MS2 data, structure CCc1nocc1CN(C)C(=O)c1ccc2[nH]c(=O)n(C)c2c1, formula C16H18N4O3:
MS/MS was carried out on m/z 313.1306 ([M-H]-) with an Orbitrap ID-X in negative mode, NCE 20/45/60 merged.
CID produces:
    Peak m/z         Int.
      71.014            3
      84.045            6
     139.088            2
     146.049           10
     147.057            6
     149.036            4
     172.052            6
     186.067            9
     202.062           14
     204.078            5
     230.093            3
     313.131          100
